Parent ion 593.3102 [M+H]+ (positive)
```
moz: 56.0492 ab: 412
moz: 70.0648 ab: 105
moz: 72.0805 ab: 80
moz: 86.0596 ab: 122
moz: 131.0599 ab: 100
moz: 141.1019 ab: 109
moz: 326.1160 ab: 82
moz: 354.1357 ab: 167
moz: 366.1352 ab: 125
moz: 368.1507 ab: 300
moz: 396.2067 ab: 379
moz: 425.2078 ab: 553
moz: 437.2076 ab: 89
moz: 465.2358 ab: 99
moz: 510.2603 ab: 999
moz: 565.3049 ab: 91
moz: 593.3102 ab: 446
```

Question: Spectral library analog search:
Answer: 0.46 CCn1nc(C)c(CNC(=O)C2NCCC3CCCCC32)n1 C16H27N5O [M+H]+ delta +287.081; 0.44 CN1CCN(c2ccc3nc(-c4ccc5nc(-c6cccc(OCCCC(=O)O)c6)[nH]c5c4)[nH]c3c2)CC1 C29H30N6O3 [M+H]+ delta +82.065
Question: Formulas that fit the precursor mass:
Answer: C32H36N10O2 (+1.1 ppm), C37H41FN4S (-1.1 ppm), C33H50Cl2N2OS (+1.4 ppm), C28H49F5O3S2 (-2.4 ppm), C30H54Cl2N2OS2 (-4.3 ppm); 197 CHNOPSFCl formulas within 5 ppm
Question: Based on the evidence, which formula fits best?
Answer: C32H36N10O2
Question: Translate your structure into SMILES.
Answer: c12cc(-c3nc4ccc(N5CCN(C)CC5)cc4[nH]3)ccc1nc(-c1cccc(OCCCC(=O)NCCCN=[N+]=[N-])c1)[nH]2
Question: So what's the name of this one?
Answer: Targapremir-210
Question: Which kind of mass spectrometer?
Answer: Orbitrap ID-X
Question: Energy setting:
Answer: stepped or merged NCE 20/30/60
